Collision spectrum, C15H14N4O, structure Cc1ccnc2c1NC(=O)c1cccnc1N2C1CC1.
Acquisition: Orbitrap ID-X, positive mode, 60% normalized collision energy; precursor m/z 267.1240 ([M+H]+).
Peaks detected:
53.038|27
80.049|100 C5H6N+
96.044|13
107.060|48 C6H7N2+
131.060|15 C8H7N2+
182.071|19 C11H8N3+
183.079|11 C11H9N3+
184.087|42 C11H10N3+
197.082|51 C11H9N4+
198.066|13 C11H8N3O+
198.090|69 C11H10N4+
225.077|23 C12H9N4O+
226.085|60 C12H10N4O+
227.093|48 C12H11N4O+
237.077|10 C13H9N4O+
251.093|17 C14H11N4O+
